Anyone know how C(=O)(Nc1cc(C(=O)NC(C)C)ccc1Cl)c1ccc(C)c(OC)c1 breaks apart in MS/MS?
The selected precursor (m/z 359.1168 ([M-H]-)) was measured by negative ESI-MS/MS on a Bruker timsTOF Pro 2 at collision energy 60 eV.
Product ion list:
106.042 [100] | 223.064 [89] C11H12ClN2O- | 279.114 [63] C17H15N2O2- | 237.065 [30] | 166.062 [16] | 307.111 [16] | 194.061 [15] | 222.057 [14] | 234.041 [14] | 193.051 [14] C10H10ClN2- |
222.091 [13]
